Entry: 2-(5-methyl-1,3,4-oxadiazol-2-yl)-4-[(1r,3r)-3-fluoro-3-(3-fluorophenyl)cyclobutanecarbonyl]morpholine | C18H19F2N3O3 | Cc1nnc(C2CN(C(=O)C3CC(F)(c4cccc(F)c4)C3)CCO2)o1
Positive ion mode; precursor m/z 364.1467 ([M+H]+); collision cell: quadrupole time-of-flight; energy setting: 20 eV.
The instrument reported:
147.061 60
167.067 41 C10H9F2+
170.093 999
175.056 116
195.062 38 C11H9F2O+
218.098 39
238.105 39 C13H14F2NO+
344.142 177 C18H19FN3O3+
346.137 25 C18H18F2N3O2+
364.148 874 C18H20F2N3O3+
Ion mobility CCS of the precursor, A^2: 182.7
